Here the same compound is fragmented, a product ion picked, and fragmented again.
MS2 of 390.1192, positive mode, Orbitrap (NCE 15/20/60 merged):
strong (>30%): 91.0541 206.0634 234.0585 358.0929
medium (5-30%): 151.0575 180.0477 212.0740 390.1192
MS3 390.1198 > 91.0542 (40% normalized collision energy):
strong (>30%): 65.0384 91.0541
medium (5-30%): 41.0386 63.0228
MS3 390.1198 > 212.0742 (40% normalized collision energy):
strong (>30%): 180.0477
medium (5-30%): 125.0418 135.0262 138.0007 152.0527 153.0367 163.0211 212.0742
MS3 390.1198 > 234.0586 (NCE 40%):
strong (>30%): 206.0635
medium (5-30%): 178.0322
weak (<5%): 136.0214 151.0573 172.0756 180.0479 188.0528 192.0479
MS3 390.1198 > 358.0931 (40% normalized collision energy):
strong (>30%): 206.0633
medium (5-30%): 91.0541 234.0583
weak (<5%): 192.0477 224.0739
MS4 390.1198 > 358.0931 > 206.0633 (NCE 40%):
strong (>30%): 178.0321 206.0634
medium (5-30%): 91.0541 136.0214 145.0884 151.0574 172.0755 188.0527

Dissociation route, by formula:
C20H24NO3S2+ -(C13H17NO3S2)-> C7H7+
C20H24NO3S2+ -(C10H10OS)-> C10H14NO2S+
C20H24NO3S2+ -(C8H12OS)-> C12H12NO2S+
C20H24NO3S2+ -(CH4O)-> C19H20NO2S2+ -(C8H8OS)-> C11H12NOS+
Precursor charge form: [M+H]+. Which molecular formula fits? C20H23NO3S2. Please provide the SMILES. COC(=O)c1c(NC(=O)C(C)SCc2ccccc2)sc2c1CCCC2.
